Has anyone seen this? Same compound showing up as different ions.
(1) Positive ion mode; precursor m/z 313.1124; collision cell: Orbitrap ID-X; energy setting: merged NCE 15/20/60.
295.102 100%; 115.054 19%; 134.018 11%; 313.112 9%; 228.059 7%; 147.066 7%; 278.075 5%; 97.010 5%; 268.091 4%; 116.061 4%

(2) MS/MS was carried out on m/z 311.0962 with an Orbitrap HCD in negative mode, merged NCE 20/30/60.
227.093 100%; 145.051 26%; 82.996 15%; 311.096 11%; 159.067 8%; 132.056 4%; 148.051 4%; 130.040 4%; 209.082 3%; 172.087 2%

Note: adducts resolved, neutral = 312.1051 from 313.1124 as [M+H]+, 312.1035 from 311.0962 as [M-H]-.
- Molecular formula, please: C16H16N4OS
- What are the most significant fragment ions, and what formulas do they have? from the [M-H]- precursor, 227.093 C12H11N4O-; 159.067 C8H7N4-; 145.051 C7H5N4-; 132.056 C7H6N3-; 82.996 C4H3S-
- Resolved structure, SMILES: OC(CNc1ncnc2ncccc12)(c1cccs1)C1CC1
